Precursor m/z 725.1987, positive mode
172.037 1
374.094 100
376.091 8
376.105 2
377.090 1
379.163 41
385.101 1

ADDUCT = [2M+Na]+
NEUTRAL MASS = 351.1041
FORMULA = C19H17N3O2S
SMILES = Cc1cccc(NC(=O)CSc2nccn(-c3ccccc3)c2=O)c1
INSTRUMENT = Bruker timsTOF Pro 2
COLLISION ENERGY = stepped 20/40/60 eV
CCS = 257.5
